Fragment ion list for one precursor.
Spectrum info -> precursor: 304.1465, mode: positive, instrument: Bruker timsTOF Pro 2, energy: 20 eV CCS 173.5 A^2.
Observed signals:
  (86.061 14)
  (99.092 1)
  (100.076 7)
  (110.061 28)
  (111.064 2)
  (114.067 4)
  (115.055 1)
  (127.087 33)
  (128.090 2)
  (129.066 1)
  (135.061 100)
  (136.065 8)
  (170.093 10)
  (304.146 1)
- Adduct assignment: [M+H]+
- Composition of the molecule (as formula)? C16H18FN3O2
- Tentative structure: CCc1onc(C)c1NC(=O)NC1CCc2cc(F)ccc21
